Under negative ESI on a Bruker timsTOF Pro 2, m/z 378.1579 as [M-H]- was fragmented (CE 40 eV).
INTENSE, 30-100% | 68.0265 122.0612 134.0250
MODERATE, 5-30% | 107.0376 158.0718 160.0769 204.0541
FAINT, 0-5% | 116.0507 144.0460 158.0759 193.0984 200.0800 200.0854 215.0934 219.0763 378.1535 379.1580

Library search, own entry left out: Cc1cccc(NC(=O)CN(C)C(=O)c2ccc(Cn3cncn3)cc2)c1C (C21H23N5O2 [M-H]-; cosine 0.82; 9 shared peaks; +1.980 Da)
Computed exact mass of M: 379.1644
Which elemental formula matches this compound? C20H21N5O3
Predicted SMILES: COc1cccc(NC(=O)CN(C)C(=O)c2ccc(Cn3cncn3)cc2)c1
